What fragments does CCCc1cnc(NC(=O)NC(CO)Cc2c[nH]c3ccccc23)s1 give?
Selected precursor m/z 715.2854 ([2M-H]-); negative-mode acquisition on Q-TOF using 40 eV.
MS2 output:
(141.049 16) "C6H9N2S-"
(189.104 52) "C11H13N2O-"
(215.083 100) "C12H11N2O2-"
